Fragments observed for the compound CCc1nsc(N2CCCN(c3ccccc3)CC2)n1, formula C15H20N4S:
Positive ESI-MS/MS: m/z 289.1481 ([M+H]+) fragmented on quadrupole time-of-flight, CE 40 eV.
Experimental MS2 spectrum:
88.0215 (23), 101.0171 (17, C3H5N2S+), 106.0655 (88, C7H8N+), 115.0328 (63, C4H7N2S+), 117.0577 (33, C8H7N+), 120.0812 (26, C8H10N+), 132.0811 (100, C9H10N+), 134.0968 (51, C9H12N+), 142.0436 (47, C5H8N3S+), 156.0594 (40, C6H10N3S+), 170.0748 (54, C7H12N3S+), 189.0485 (20)
Ion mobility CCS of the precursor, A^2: 159.0
